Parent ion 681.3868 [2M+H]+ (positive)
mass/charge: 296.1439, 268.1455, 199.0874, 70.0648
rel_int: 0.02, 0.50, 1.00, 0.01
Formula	C19H24N4O2
Fragments	268.1455 C16H18N3O+; 199.0874 C12H11N2O+
Smiles	Cc1cccc(-c2nc(C(=O)N3CCCC3C(=O)N(C)C)c(C)[nH]2)c1
Name	N,N-dimethyl-1-[5-methyl-2-(3-methylphenyl)-1H-imidazole-4-carbonyl]pyrrolidine-2-carboxamide
Instrument	Bruker timsTOF Pro 2
Collision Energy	60 eV
Ccs	249.7
